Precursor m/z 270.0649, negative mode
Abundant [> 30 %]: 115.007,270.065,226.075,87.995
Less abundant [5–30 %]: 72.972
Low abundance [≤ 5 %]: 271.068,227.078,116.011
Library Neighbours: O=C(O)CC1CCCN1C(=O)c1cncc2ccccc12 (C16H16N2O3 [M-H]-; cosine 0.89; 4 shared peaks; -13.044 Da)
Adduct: [M-H]-
Formula: C11H14ClN3O3
Fragments: 226.075 C10H13ClN3O-; 115.007 C4H4ClN2-
Neutral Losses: CO2 (carbon dioxide) to 226.075
Smiles: Cn1ncc(Cl)c1C(=O)N1CCCC(C(=O)O)C1
Instrument: Bruker timsTOF Pro 2
Collision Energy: stepped 20/40/60 eV
Ccs: 168.3
